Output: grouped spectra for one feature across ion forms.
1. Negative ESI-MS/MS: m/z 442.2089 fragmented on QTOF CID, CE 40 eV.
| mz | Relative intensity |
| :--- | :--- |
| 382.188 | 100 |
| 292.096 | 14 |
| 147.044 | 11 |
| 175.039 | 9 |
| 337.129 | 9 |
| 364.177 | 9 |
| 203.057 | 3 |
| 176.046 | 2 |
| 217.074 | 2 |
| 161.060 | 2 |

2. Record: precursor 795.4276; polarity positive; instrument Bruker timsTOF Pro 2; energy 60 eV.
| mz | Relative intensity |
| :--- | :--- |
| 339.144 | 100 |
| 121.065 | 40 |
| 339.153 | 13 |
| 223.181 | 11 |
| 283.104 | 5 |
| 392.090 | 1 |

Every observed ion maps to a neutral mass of 397.2107 from 442.2089 as [M+HCOO]-, 397.2102 from 795.4276 as [2M+H]+.
1. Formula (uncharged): C21H27N5O3
2. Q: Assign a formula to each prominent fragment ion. from the [M+HCOO]- precursor, 382.188 C20H24N5O3-, 364.177 C20H22N5O2-, 337.129 C18H17N4O3-, 203.057 C9H7N4O2-, 147.044 C9H7O2-
3. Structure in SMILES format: COc1cccc(CN(CCN(C)C)C(=O)c2cnc3c(cnn3C)c2OC)c1
